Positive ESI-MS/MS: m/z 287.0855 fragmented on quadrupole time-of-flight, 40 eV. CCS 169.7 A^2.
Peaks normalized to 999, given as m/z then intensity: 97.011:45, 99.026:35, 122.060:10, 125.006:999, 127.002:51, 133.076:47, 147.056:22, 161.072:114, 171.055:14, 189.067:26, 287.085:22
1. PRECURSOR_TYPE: [M+H]+
2. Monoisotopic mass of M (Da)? 286.0776
3. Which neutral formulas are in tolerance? C15H14N2O2S (+2.2 ppm), C10H9F3N6O (-2.7 ppm), C7H19ClN6S2 (-6.6 ppm), C17H12F2O2 (-8.1 ppm); 43 CHNOPSFCl formulas within 10 ppm
4. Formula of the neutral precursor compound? C15H14N2O2S
5. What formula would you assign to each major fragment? 161.072 C9H9N2O+; 133.076 C8H9N2+; 125.006 C6H5OS+; 99.026 C5H7S+; 97.011 C5H5S+
6. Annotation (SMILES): c1(C(=O)Nc2ccc3c(c2)CCC(=O)N3)ccc(C)s1
7. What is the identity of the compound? 5-methyl-N-(2-oxo-1,2,3,4-tetrahydroquinolin-6-yl)thiophene-2-carboxamide
